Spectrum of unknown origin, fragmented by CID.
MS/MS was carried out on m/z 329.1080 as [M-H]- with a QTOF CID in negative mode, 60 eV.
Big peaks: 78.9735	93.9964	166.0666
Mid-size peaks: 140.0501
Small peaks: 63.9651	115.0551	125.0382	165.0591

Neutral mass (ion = [M-H]-): 329.1080 + 1.0073 = 330.1153 Da.
Mass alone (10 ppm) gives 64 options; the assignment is C16H18N4O2S, error +0.7 ppm, RDBE 10.
Top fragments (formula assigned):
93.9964 CH4NO2S-, loss of C15H13N3
78.9735 HNO2S-, loss of C16H16N3
Verdict: CC(C)(NS(C)(=O)=O)c1cn(-c2cccc3ccccc23)nn1 (formula C16H18N4O2S).
